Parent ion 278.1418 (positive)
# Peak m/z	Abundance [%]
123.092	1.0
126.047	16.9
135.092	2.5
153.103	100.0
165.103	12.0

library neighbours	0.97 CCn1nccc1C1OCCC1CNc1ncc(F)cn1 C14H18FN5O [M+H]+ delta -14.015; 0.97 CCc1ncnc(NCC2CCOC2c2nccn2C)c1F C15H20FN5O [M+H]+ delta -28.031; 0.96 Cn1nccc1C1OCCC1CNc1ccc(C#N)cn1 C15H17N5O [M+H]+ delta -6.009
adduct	[M+H]+
candidate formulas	C15H20ClN3 (-0.2 ppm), C10H17F2N5O2 (-1.8 ppm), C13H16FN5O (+2.3 ppm), C7H18F3N5O3 (-6.0 ppm); 15 CHNOPSFCl formulas within 10 ppm
formula	C13H16FN5O
precursor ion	C13H17FN5O+
smiles	C1(CNc2ncc(F)cn2)CCOC1c1cnn(C)c1
name	rac-5-fluoro-N-{[(2R,3S)-2-(1-methyl-1H-pyrazol-4-yl)oxolan-3-yl]methyl}pyrimidin-2-amine
instrument	Bruker timsTOF Pro 2
collision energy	20 eV
ccs	160.1
